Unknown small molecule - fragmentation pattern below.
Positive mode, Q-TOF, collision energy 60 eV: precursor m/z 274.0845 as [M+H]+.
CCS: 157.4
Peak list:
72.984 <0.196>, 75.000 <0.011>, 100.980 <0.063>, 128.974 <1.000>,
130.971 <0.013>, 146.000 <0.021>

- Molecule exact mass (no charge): 273.0768
- Formula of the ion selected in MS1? C12H17ClNO4+
- Exercise: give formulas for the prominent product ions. 128.974 C5H2ClO2+; 100.980 C4H2ClO+; 72.984 C3H2Cl+
- What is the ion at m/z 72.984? C3H2Cl+
- For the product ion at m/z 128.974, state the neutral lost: C7H15NO2
- What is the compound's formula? C12H16ClNO4
- RDBE: 5
- Annotated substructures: carboxylic acid; amide; furan; aryl chloride
- Can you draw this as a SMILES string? OC(=O)CC(CC)(CC)NC(=O)c1ccc(Cl)o1
- Identify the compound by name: 3-[(5-chlorofuran-2-yl)formamido]-3-ethylpentanoic acid
